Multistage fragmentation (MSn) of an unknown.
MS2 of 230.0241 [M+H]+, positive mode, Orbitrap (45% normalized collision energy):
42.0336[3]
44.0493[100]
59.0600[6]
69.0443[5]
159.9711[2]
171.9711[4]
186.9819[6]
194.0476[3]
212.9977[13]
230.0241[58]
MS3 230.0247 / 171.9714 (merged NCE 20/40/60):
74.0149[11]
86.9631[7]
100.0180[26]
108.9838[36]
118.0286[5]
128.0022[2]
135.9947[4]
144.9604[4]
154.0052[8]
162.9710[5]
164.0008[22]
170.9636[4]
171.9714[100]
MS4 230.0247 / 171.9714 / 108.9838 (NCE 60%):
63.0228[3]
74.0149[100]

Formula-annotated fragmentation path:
C9H10Cl2N3+, minus C2H6N2 gives C7H4Cl2N+, minus CH2ClN gives C6H2Cl+
Best-fit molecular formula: C9H9Cl2N3. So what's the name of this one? clonidine. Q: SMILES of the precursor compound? c1(NC2=NCCN2)c(Cl)cccc1Cl.
